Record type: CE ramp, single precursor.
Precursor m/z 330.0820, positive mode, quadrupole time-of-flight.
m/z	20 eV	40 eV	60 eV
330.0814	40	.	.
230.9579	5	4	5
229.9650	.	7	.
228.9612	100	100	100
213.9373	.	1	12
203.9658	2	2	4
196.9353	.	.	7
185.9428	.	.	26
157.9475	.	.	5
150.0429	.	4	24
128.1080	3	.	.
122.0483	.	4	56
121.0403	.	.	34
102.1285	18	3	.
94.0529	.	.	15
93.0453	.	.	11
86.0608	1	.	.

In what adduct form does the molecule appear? [M+H]+. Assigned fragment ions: 228.9612 C7H6BrN2O2+; 213.9373 C6H3BrN2O2+; 185.9428 C5H3BrN2O+; 150.0429 C7H6N2O2+; 122.0483 C6H6N2O+; 121.0403 C6H5N2O+; 102.1285 C6H16N+; 94.0529 C5H6N2+. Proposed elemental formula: C13H20BrN3O2. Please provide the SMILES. CCCN(CCC)C(=O)Nc1cc(=O)n(C)cc1Br.
